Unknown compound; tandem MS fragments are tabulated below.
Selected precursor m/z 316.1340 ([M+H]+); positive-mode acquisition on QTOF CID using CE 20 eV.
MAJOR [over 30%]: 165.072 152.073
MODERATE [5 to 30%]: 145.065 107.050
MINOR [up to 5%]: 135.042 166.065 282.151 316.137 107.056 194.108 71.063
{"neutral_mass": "315.1271", "precursor_ion": "C18H19FNO3+", "fragments": "135.042 C8H7O2+", "formula": "C18H18FNO3", "rdbe": "10", "groups": "amide, phenol, benzene ring, aryl fluoride", "smiles": "O=C(Cc1cccc(O)c1)NC1CCCOc2c(F)cccc21"}
